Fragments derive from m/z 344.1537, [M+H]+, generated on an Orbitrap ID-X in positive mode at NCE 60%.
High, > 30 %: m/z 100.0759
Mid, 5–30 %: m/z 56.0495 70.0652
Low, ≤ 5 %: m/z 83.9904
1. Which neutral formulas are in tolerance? C17H21N5OS (-0.8 ppm), C16H25NO5S (+3.1 ppm), C12H16F3N9 (-4.8 ppm); 24 CHNOPSFCl formulas within 5 ppm
2. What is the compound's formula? C17H21N5OS
3. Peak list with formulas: 100.0759 C5H10NO+, 70.0652 C4H8N+, 56.0495 C3H6N+
4. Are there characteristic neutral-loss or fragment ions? 100.0759 = methylene-morpholinium
5. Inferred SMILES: CCC(c1ccccc1)c1nn2c(CN3CCOCC3)nnc2s1
6. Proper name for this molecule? 3-(morpholin-4-ylmethyl)-6-(1-phenylpropyl)[1,2,4]triazolo[3,4-b][1,3,4]thiadiazole
